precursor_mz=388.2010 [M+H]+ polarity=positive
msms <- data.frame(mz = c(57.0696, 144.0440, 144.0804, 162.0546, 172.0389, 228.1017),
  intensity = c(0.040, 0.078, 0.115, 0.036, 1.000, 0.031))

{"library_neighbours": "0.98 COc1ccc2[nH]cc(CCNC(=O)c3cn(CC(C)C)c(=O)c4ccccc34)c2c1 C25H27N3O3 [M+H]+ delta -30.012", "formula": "C24H25N3O2", "class": "Isoquinolines and derivatives / Isoquinolones and derivatives", "smiles": "CC(C)Cn1cc(C(=O)NCCc2c[nH]c3ccccc23)c2ccccc2c1=O", "instrument": "Orbitrap ID-X", "collision_energy": "60% (normalized)"}
